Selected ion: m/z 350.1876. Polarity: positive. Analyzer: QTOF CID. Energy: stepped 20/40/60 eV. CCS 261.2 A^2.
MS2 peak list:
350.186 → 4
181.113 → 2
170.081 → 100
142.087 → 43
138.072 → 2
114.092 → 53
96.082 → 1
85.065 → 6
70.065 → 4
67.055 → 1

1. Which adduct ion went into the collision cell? [M+H]+
2. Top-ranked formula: C18H24FN3O3
3. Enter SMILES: O=C(CN1CCCCC(O)C1=O)N1CCN(c2ccc(F)cc2)CC1
